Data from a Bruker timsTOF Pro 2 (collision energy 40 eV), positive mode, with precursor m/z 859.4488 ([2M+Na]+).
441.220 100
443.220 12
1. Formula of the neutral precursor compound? C23H34N2O3S
